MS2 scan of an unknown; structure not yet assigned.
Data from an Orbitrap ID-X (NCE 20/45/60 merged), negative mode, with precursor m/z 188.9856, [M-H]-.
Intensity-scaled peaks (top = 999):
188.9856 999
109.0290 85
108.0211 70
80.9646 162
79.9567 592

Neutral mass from [M-H]-: 188.9856 + 1.0073 = 189.9929 Da.
Exam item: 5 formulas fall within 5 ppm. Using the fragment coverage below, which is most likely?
C8H3N2O2P -1.8 ppm, 0%
C4H8F2O2S2 -2.6 ppm, 0%
C9H3ClN2O -2.7 ppm, 0%
C7H7FOS2 +3.4 ppm, 0%
C6H6O5S -3.8 ppm, 100%
Note: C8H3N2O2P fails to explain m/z 79.9567, but C6H6O5S accounts for it as O3S-.
Fragments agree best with C6H6O5S, which has 4 rings plus double bonds and a -3.8 ppm error.
Fragment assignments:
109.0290 C6H5O2-, loss of sulfur trioxide (O3S)
108.0211 C6H4O2-, loss of HO3S
80.9646 HO3S-, loss of C6H4O2
79.9567 O3S-, loss of C6H5O2; SO3 radical anion
Which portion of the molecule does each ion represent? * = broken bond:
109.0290 *c1cc(O)ccc1O
108.0211 *c1cc(O)ccc1O
80.9646 *S(=O)(=O)O
79.9567 *S(=O)(=O)O
Compound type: Benzene and substituted derivatives / Benzenesulfonic acids and derivatives
What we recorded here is 2,5-Dihydroxybenzenesulfonic Acid, with formula C6H6O5S and SMILES O=S(=O)(O)c1cc(O)ccc1O.
